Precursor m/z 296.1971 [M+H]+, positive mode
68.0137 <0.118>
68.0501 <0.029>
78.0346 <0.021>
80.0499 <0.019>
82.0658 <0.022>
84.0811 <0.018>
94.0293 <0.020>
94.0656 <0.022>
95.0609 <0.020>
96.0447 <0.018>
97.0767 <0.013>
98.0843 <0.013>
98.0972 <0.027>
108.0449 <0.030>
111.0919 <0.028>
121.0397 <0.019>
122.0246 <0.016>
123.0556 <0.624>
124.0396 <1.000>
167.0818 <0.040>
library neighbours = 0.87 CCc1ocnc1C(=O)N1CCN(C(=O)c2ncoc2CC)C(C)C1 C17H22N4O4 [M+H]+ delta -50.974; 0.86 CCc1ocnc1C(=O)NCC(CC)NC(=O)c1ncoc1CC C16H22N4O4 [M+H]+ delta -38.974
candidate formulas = C15H25N3O3 (+0.8 ppm), C13H27F2N3S (+1.5 ppm), C9H26N7O2P (+4.3 ppm), C13H24F3N3O (+9.1 ppm); 14 CHNOPSFCl formulas within 10 ppm
formula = C15H25N3O3
groups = amide; alcohol; tertiary amine; piperazine
name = 1-[4-(5-ethyl-1,3-oxazole-4-carbonyl)-3-methylpiperazin-1-yl]-2-methylpropan-2-ol
smiles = CCc1ocnc1C(=O)N1CCN(CC(C)(C)O)CC1C
instrument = Bruker timsTOF Pro 2
collision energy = 60 eV
ccs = 173.7
